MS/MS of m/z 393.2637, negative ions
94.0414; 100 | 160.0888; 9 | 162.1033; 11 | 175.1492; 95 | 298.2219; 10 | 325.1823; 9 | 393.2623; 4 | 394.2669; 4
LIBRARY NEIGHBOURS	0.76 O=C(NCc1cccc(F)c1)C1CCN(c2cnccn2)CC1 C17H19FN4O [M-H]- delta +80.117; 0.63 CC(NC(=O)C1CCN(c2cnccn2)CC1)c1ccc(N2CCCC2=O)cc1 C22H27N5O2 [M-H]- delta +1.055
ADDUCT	[M-H]-
FORMULA	C24H34N4O
NAME	N-[2-(4-tert-butyl-2,6-dimethylphenyl)ethyl]-1-(pyrazin-2-yl)piperidine-4-carboxamide
SMILES	Cc1cc(C(C)(C)C)cc(C)c1CCNC(=O)C1CCN(c2cnccn2)CC1
INSTRUMENT	Bruker timsTOF Pro 2
COLLISION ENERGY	40 eV
CCS	213.7
